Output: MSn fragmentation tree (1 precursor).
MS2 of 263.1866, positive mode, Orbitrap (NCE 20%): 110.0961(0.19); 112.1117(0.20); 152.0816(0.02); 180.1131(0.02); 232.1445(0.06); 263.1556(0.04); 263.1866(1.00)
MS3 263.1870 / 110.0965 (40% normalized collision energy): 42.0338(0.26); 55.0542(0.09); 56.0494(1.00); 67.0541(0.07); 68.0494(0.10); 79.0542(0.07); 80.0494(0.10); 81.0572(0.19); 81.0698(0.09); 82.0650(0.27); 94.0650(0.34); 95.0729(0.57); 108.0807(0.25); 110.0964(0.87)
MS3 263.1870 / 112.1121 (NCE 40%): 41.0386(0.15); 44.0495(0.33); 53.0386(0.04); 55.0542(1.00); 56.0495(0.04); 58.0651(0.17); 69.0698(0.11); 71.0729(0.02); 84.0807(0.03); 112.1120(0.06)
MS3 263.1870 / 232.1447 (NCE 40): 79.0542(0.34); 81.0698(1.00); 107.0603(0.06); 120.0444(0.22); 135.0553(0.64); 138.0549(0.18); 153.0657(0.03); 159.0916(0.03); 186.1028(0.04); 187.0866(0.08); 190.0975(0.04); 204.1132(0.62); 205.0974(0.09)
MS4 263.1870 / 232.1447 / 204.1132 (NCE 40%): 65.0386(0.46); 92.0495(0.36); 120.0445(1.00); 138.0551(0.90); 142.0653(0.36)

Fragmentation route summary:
C14H23N4O+, minus C7H11N3O gives C7H12N+
C14H23N4O+, minus C7H9N3O gives C7H14N+
C14H23N4O+, minus CH5N gives C13H18N3O+, minus C2H4 gives C11H14N3O+
{"adduct": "[M+H]+", "formula": "C14H22N4O", "smiles": "CC1CC(NC(=O)c2ccnc(CN)c2)CCN1C"}
